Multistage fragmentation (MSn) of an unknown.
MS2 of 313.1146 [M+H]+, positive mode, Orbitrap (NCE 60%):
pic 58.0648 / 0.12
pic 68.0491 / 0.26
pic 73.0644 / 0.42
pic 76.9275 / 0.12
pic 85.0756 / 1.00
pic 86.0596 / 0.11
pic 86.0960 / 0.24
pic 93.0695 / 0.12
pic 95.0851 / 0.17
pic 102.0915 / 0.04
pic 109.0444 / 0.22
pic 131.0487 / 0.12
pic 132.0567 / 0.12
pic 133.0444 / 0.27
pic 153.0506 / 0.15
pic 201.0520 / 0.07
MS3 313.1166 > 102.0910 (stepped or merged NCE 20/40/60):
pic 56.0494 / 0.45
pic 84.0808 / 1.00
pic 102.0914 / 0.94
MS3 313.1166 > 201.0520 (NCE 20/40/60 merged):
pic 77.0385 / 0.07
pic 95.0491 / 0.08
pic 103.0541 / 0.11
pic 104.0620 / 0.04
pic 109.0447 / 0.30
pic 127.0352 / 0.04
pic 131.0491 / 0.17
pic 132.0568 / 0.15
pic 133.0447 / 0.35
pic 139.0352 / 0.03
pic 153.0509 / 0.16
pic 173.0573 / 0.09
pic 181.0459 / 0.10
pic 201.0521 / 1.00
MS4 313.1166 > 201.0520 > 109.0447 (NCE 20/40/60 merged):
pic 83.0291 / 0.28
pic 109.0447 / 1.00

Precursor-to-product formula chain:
C15H16F3N2O2+ -(C5H8N2O)-> C10H8F3O+
FORMULA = C15H15F3N2O2
SMILES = N#CCCCNC(=O)C1Cc2ccccc2OC1C(F)(F)F
NAME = rac-(2R,3R)-N-(3-cyanopropyl)-2-(trifluoromethyl)-3,4-dihydro-2H-1-benzopyran-3-carboxamide
